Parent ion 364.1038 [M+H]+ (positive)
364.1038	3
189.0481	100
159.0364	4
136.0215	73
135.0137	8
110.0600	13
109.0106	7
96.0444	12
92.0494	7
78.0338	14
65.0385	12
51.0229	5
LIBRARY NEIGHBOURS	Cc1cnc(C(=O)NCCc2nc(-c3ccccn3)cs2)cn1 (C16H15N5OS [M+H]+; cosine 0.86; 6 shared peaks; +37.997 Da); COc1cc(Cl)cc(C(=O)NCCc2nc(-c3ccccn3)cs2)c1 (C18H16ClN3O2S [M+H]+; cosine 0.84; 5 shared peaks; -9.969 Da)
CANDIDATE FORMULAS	C16H15F2N5OS (0.0 ppm), C12H14N9O3P (+2.2 ppm), C9H19ClFN5O7 (+2.3 ppm), C13H16F3N5O2S (-3.2 ppm); 54 CHNOPSFCl formulas within 5 ppm
FORMULA	C16H15F2N5OS
GROUPS	amide, pyridine, pyrazole, thiazole
SMILES	Cn1ncc(C(=O)NCCc2nc(-c3ccccn3)cs2)c1C(F)F
INSTRUMENT	Orbitrap ID-X, MSn scans merged into one pseudo-MS2
COLLISION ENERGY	NCE 20/30/40/60 merged
